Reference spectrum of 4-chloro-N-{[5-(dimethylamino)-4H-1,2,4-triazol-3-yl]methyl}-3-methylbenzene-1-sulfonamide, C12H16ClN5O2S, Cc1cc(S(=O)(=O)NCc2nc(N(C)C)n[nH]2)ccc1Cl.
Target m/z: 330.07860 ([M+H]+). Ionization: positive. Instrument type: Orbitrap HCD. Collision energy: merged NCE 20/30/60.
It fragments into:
(44.04929,3.9); (55.02880,3.1); (70.06475,3.3); (71.05999,68.6); (125.01478,5.2); (125.08163,100.0); (143.09228,17.4); (330.07854,47.2).
